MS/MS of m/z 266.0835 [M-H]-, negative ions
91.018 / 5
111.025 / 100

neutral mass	267.0907
formula	C13H14FNO4
fragments	111.025 C6H4FO-, 91.018 C6H3O-
smiles	O=C(O)C1CCCN1C(=O)COc1ccccc1F
instrument	Bruker timsTOF Pro 2
collision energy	20/40/60 eV combined
ccs	160.6
